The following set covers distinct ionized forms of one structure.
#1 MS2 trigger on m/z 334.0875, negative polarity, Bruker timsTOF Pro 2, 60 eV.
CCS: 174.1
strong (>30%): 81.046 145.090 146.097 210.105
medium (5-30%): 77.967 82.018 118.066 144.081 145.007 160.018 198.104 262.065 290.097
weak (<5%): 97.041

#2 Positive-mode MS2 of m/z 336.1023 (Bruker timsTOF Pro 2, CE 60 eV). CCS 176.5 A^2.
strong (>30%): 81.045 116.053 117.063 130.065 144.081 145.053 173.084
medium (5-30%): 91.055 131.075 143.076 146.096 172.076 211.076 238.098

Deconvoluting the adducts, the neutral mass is 335.0948 from 334.0875 as [M-H]-; 335.0950 from 336.1023 as [M+H]+.
Formula: C15H17N3O4S
Fragments: from the [M+H]+ precursor, 173.084 C11H11NO+; 145.053 C9H7NO+; 144.081 C10H10N+; 130.065 C9H8N+; 81.045 C4H5N2+
Smiles: Cn1nccc1S(=O)(=O)Nc1cc2c(cc1C(=O)O)CCCC2
